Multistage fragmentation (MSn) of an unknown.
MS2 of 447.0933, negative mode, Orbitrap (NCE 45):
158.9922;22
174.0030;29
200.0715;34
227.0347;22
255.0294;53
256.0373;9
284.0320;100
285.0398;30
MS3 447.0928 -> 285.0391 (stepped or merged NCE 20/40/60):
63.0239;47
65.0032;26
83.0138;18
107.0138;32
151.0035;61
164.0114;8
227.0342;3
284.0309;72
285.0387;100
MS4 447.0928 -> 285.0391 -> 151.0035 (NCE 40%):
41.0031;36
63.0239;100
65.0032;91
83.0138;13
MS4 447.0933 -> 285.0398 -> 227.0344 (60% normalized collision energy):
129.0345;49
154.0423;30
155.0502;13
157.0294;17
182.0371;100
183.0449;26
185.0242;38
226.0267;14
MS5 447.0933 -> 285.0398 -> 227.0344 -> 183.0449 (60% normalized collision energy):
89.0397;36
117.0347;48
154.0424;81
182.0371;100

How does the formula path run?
C21H19O11- -(C6H10O5)-> C15H9O6- -(C2H2O2)-> C13H7O4- -(CO2)-> C12H7O2-
Question: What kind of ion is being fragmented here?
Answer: [M-H]-
Question: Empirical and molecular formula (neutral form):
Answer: C21H20O11
Question: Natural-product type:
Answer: Shikimates and Phenylpropanoids > Flavonoids
Question: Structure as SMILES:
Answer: O=c1c(OC2OC(CO)C(O)C(O)C2O)c(-c2ccc(O)cc2)oc2cc(O)cc(O)c12
Question: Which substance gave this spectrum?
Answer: Astragalin
Question: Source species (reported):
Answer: Camellia sinensis, Phaseolus vulgaris, Ginkgo biloba, Humulus lupulus, among others
